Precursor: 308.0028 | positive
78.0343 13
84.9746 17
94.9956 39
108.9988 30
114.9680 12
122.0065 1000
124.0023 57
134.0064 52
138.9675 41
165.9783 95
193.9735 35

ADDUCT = [M+H]+
NEUTRAL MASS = 306.9949
FORMULA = C11H8F3NO2S2
FRAGMENTS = 165.9783 C7H4NS2+
GROUPS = ester, thiophene, thiazole, trifluoromethyl
SMILES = CC(OC(=O)c1csc(-c2cccs2)n1)C(F)(F)F
INSTRUMENT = Bruker timsTOF Pro 2
COLLISION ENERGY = 60 eV
CCS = 161.4
